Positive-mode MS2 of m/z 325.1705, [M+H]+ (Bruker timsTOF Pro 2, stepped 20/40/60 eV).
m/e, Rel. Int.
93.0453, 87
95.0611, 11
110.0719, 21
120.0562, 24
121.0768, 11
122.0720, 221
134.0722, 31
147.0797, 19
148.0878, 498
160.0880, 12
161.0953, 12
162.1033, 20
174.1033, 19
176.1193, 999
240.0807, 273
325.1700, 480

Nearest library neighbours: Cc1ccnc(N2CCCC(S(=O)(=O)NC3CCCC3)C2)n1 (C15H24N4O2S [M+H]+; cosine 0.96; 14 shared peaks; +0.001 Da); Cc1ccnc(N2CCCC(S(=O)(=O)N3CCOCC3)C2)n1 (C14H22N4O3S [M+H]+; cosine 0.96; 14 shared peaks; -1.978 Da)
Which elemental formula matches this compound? C15H24N4O2S
Assign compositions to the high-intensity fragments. 240.0807 C10H14N3O2S+, 176.1193 C10H14N3+, 148.0878 C8H10N3+
Detected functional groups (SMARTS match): sulfonamide; piperidine; pyrimidine
SMILES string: Cc1cnc(N2CCCC(S(=O)(=O)NC3CCCC3)C2)nc1
